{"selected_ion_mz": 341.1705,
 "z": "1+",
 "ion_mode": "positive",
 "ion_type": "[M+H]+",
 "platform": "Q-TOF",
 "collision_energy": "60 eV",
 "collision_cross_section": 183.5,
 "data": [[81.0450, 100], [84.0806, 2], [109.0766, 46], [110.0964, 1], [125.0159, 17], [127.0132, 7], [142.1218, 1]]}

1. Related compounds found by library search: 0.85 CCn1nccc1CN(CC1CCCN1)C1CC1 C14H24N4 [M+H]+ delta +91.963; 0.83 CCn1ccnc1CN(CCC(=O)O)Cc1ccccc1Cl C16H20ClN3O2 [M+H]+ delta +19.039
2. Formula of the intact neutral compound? C15H19F3N6
3. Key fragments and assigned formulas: 109.0766 C6H9N2+, 81.0450 C4H5N2+
4. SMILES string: CCn1cc(CN2CCN(c3nccc(C(F)(F)F)n3)CC2)cn1
